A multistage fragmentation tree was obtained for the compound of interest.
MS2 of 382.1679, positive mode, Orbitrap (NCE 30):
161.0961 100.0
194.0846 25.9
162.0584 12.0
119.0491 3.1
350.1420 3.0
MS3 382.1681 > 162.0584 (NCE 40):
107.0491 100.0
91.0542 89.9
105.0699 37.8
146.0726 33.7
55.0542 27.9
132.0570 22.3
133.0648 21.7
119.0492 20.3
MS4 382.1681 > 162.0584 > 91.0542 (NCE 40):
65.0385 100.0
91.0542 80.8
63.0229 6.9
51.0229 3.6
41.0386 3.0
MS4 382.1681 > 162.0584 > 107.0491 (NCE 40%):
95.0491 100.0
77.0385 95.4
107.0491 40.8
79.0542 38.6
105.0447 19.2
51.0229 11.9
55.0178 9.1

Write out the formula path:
C19H28NO5S+ -(C13H16O3)-> C6H12NO2S+
Question: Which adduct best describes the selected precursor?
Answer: [M+H]+
Question: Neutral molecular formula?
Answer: C19H27NO5S
Question: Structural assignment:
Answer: COCCN(C(=O)C1CC(C)(C)Oc2ccccc21)C1CCS(=O)(=O)C1
